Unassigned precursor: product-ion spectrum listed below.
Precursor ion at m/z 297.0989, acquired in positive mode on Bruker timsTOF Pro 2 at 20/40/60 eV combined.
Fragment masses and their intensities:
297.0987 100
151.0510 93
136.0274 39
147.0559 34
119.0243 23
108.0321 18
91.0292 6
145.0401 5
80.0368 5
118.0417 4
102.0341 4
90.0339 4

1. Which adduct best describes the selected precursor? [M+H]+
2. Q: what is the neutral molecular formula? C15H12N4O3
3. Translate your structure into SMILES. COc1ccc(NC(=O)c2n[nH]c(=O)c3ccccc23)cn1
